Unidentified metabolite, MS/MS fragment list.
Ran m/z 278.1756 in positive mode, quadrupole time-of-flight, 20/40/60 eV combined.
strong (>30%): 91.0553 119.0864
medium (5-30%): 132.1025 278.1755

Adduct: [M+H]+
Neutral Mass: 277.1678
Precursor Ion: C16H24NO3+
Fragments: 132.1025 C6H14NO2+; 119.0864 C9H11+
Formula: C16H23NO3
Rdbe: 6
Groups: amide; methoxy; benzene ring; pyrrolidine
Smiles: COC1CN(C(=O)C(C)(C)c2ccccc2)CC1OC
